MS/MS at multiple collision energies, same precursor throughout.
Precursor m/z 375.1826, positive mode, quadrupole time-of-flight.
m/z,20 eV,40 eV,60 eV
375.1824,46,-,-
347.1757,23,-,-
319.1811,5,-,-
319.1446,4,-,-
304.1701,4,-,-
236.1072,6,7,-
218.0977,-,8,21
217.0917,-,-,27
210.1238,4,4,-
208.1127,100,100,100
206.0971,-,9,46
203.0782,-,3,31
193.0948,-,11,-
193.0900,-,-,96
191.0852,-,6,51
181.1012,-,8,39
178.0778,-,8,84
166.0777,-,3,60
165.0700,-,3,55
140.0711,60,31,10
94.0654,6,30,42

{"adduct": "[M+H]+", "fragments": "218.0977 C16H12N+, 208.1127 C15H14N+, 206.0971 C15H12N+, 193.0900 C14H11N+, 191.0852 C15H11+, 181.1012 C14H13+, 178.0778 C14H10+, 166.0777 C13H10+", "formula": "C22H22N4O2", "smiles": "O=C(c1cn(C2CCOC2)nn1)N1CCc2ccc(-c3ccccc3)cc2C1"}
